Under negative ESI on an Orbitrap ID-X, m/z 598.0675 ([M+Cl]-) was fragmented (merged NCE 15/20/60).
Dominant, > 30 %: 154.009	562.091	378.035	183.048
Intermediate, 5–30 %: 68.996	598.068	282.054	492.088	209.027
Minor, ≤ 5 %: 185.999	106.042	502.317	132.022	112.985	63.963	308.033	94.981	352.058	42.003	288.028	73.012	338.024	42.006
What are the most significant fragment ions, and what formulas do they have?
562.091 C25H19F7NO4S-; 492.088 C22H17F7NO2S-; 209.027 C10H9O3S-; 183.048 C9H11O2S-; 68.996 CF3-
Looking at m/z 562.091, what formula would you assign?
C25H19F7NO4S-
In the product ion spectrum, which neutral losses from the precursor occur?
ClH (hydrogen chloride) to 562.091
Give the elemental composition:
C25H20F7NO4S
Class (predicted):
Benzenoids > Benzene and substituted derivatives > Biphenyls and derivatives
Annotated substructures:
amide, alcohol, benzene ring, trifluoromethyl, aryl fluoride
SMILES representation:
S(=O)(=O)(CC)c1ccc(CC(=O)Nc2ccc(-c3ccc(C(O)(C(F)(F)F)C(F)(F)F)cc3F)cc2)cc1
